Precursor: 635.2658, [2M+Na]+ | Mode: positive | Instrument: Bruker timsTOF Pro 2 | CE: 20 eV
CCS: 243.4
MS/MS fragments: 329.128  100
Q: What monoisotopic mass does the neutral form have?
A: 306.1380
Q: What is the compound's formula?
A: C16H19FN2O3
Q: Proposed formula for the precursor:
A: C32H38F2N4NaO6+
